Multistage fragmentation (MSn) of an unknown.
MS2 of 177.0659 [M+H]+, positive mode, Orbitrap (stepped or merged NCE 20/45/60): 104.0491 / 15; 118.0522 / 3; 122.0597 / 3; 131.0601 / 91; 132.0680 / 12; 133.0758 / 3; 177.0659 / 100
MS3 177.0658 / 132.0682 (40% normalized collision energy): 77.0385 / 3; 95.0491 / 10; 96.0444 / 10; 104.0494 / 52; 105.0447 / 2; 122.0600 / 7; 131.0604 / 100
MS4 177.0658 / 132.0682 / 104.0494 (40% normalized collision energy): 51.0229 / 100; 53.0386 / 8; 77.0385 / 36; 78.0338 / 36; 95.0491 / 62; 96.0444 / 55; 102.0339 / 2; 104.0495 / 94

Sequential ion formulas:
C9H9N2O2+, minus CHO2 gives C8H8N2+, minus CH2N gives C7H6N+
{"formula": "C9H8N2O2", "smiles": "c1ccnc2[nH]cc(CC(=O)O)c12"}
